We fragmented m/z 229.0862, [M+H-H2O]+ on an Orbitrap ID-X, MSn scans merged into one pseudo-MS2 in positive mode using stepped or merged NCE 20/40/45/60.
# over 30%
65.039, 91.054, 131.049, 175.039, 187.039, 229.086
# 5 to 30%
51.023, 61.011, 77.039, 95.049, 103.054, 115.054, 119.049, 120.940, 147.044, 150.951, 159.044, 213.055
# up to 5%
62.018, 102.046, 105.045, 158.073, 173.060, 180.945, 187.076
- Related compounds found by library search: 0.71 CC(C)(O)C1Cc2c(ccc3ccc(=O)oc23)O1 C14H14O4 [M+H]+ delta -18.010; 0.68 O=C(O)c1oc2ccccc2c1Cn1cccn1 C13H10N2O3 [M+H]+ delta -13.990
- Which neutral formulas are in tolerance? C14H14O4 (+1.1 ppm), C7H14N6O2S (-1.7 ppm), C12H16F2OS (+2.0 ppm), C7H11F5N4 (-3.7 ppm), C9H15ClN4O2 (+4.6 ppm); 9 CHNOPSFCl formulas within 5 ppm
- Neutral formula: C14H14O4
- Assign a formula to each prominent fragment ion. 175.039 C10H7O3+, 131.049 C9H7O+, 91.054 C7H7+
- Structurally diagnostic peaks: 91.054 = benzyl/tropylium, 77.039 = phenyl
- Candidate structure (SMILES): CC1(C)Oc2cc3oc(=O)ccc3cc2CC1O
- Which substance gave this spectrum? Decursinol
